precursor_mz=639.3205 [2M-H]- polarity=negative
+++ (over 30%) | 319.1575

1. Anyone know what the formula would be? C19H20N4O
2. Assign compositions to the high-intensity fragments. 319.1575 C19H19N4O-
3. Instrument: Bruker timsTOF Pro 2
4. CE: 40 eV
5. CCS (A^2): 259.6
